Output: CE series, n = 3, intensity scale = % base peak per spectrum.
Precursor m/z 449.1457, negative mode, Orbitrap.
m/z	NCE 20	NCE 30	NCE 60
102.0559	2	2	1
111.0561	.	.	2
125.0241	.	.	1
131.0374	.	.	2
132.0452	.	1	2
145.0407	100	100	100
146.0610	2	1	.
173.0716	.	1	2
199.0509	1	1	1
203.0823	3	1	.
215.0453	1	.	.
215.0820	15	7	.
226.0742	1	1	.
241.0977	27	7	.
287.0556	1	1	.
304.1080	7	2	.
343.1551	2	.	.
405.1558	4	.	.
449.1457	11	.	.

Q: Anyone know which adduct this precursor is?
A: [M-H]-
Q: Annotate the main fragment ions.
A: 241.0977 C14H13N2O2-, 215.0820 C12H11N2O2-, 145.0407 C8H5N2O-
Q: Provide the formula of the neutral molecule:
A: C23H22N4O6
Q: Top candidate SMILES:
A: CC1(C)C(=O)N2c3ccccc3C(O)(CC(C(=O)O)n3cnc4ccccc4c3=O)C2N1O
